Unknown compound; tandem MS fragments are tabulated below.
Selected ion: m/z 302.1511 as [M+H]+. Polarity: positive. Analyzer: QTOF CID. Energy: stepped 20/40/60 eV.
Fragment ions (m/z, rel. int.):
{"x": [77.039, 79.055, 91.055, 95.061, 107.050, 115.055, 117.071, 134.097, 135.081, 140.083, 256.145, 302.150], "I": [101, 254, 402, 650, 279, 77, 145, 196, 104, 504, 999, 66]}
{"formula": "C16H19N3O3", "groups": "carboxylic acid, amide, benzene ring, pyrazole", "smiles": "CCC(NC(=O)Cn1cc(C)cn1)(C(=O)O)c1ccccc1"}
